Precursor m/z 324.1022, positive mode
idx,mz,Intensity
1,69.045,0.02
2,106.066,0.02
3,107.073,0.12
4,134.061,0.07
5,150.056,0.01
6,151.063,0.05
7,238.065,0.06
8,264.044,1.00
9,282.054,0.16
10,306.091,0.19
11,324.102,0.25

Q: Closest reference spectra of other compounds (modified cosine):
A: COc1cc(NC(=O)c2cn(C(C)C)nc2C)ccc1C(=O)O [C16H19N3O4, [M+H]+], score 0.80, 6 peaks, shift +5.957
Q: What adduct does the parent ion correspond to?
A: [M+H]+
Q: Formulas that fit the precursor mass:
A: C13H15FN5O2P (+0.6 ppm), C16H19Cl2N3 (-2.1 ppm), C14H17N3O4S (+2.9 ppm), C20H12F3N (+8.5 ppm); 66 CHNOPSFCl formulas within 10 ppm
Q: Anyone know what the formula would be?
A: C14H17N3O4S
Q: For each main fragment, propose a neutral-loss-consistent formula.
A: 306.091 C14H16N3O3S+, 282.054 C11H12N3O4S+, 264.044 C11H10N3O3S+
Q: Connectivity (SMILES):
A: Cc1cc(NS(=O)(=O)c2cnn(C(C)C)c2)ccc1C(=O)O
Q: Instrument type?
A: Bruker timsTOF Pro 2
Q: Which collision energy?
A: 20 eV
Q: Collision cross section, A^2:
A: 177.8
